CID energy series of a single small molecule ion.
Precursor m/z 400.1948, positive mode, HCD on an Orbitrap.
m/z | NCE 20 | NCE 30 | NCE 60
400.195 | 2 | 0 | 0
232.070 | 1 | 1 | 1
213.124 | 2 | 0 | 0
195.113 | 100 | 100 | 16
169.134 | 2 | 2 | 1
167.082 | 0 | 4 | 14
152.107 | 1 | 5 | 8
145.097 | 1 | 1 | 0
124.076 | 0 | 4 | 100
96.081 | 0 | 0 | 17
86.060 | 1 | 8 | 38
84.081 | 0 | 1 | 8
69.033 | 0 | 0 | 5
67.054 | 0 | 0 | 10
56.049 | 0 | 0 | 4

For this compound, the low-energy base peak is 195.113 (C10H15N2O2+) and the high-energy base peak is 124.076 (C7H10NO+).
Adduct	[M+H]+
Fragments	195.113 C10H15N2O2+, 167.082 C8H11N2O2+, 124.076 C7H10NO+, 96.081 C6H10N+, 86.060 C4H8NO+
Formula	C18H24F3N5O2
Smiles	O=C(Nc1cn(CC(F)(F)F)nc1C1CC1)N1CCC(N2CCCC2=O)CC1
